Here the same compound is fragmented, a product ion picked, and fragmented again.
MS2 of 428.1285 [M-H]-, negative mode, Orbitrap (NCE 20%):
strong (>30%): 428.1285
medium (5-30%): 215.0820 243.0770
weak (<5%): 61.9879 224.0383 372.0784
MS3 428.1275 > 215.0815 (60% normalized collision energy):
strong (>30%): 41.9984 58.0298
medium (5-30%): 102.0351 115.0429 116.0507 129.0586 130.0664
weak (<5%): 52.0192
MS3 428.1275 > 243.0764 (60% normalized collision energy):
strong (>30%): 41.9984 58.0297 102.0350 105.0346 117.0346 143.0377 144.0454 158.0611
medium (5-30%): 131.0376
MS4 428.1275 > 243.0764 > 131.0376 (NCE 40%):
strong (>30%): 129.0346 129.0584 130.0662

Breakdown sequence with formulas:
C21H22N3O5S- -(C9H11NO3S)-> C12H11N2O2-
C21H22N3O5S- -(C8H11NO2S)-> C13H11N2O3-
Formula	C21H23N3O5S
Smiles	COc1ccc(-c2c(C)noc2NC(C)=O)cc1S(=O)(=O)N(C)c1ccc(C)cc1
Name	N-(4-{4-METHOXY-3-[METHYL(4-METHYLPHENYL)SULFAMOYL]PHENYL}-3-METHYL-1,2-OXAZOL-5-YL)ACETAMIDE
